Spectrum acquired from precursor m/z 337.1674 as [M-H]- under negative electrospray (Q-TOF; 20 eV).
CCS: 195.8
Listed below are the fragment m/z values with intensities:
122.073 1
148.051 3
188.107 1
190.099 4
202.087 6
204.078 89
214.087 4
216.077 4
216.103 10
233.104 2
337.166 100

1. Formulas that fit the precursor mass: C19H22N4O2 (+1.2 ppm), C11H23F5N4O2 (+1.7 ppm), C13H28Cl2N6 (-1.7 ppm); 39 CHNOPSFCl formulas within 10 ppm
2. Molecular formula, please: C19H22N4O2
3. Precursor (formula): C19H21N4O2-
4. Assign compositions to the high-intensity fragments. 216.103 C13H14NO2-, 216.077 C11H10N3O2-, 214.087 C13H12NO2-, 204.078 C10H10N3O2-, 202.087 C12H12NO2-, 190.099 C10H12N3O-, 148.051 C7H6N3O-
5. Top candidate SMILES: Cc1nccc(CNC(=O)C2CC(=O)N(C(C)c3ccccc3)C2)n1
